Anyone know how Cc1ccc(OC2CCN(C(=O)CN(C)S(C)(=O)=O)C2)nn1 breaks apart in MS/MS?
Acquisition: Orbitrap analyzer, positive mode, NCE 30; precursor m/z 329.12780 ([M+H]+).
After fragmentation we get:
m/z=70.06479, I=285 (C4H8N+)
m/z=111.05492, I=174 (C5H7N2O+)
m/z=122.02666, I=999 (C3H8NO2S+)
m/z=141.10187, I=61 (C7H13N2O+)
m/z=148.04234, I=326
m/z=163.08638, I=66 (C9H11N2O+)
m/z=176.03746, I=120 (C6H10NO3S+)
m/z=219.07987, I=215 (C8H15N2O3S+)
